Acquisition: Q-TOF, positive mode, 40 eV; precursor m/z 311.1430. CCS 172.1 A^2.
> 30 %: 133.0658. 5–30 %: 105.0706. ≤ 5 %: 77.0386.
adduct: [M+H]+
neutral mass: 310.1351
formula: C15H22N2O3S
diagnostic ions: 77.0386 = phenyl
smiles: CCNS(=O)(=O)C1CCN(Cc2ccc3c(c2)CCO3)C1
